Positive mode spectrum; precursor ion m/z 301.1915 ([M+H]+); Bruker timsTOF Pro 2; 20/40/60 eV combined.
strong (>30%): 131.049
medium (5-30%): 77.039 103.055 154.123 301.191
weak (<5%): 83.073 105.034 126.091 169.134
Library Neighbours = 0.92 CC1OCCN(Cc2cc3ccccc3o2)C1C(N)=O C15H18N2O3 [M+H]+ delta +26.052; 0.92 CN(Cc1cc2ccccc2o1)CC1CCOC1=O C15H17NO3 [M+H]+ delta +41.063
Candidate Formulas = C18H24N2O2 (+1.5 ppm), C13H25ClN6 (+4.3 ppm), C8H25FN8OS (-4.6 ppm), C17H29ClO2 (-4.6 ppm), C15H28N2O2S (-9.7 ppm); 17 CHNOPSFCl formulas within 10 ppm
Formula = C18H24N2O2
Smiles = c1ccc2oc(CNC3CCN(C4CCOC4)CC3)cc2c1
